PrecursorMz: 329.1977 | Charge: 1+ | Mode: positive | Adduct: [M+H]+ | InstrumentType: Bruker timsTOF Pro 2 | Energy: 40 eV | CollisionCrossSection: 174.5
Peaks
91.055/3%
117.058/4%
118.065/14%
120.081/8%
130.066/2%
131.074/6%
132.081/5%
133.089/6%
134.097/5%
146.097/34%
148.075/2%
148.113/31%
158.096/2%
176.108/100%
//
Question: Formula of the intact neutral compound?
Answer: C18H24N4O2
Question: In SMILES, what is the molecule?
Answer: OC1CC(NCc2ccccc2N2CCOCC2)C1n1cccn1
